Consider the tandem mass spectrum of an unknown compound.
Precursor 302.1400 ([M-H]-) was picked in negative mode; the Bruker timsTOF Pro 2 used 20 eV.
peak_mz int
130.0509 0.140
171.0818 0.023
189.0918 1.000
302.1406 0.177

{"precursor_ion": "C17H20NO4-", "fragments": "189.0918 C12H13O2-; 130.0509 C5H8NO3-", "formula": "C17H21NO4", "rdbe": "8", "groups": "carboxylic acid; amide; benzene ring; morpholine", "smiles": "O=C(O)C1COCCN1C(=O)CC1CCc2ccccc2C1"}
